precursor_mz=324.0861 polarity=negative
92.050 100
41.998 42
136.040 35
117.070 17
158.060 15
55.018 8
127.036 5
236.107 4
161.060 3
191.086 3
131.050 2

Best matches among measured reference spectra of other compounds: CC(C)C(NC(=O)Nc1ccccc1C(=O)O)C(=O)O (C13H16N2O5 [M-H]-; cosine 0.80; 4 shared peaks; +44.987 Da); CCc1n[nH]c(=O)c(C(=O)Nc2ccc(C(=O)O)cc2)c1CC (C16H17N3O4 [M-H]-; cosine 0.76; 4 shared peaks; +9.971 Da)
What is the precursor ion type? [M-H]-
Which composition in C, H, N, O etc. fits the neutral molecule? C18H15NO5
Predicted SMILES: CC1(C(=O)Nc2ccccc2C(=O)O)Cc2ccccc2C(=O)O1
Instrument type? Orbitrap ID-X
Energy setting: NCE 60
